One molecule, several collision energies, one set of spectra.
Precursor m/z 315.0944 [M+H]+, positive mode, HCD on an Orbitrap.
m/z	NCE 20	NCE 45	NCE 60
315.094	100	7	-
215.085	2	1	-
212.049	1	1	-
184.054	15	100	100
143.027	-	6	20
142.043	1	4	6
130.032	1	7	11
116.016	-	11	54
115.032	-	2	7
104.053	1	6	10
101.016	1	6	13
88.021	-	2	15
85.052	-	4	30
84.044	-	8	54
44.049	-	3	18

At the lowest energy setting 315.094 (C12H19N4O2S2+) is the base peak; at the highest, 184.054 (C7H10N3OS+) is.
FORMULA	C12H18N4O2S2
SMILES	Cc1nsc(N2CCOC(C(=O)N3CCSCC3)C2)n1
NAME	4-(3-methyl-1,2,4-thiadiazol-5-yl)-2-(thiomorpholine-4-carbonyl)morpholine
